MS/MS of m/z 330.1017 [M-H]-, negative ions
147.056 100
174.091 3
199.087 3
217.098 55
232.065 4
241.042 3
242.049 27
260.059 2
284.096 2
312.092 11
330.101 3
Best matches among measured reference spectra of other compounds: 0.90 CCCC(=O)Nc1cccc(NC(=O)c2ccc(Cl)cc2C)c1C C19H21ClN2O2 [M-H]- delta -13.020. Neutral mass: 331.1088. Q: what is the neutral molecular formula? C17H18ClN3O2. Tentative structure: CCCC(=O)Nc1cccc(NC(=O)c2ccc(Cl)cn2)c1C. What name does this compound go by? N-(3-butanamido-2-methylphenyl)-5-chloropyridine-2-carboxamide. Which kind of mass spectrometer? Bruker timsTOF Pro 2. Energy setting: 40 eV. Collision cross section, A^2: 185.0.
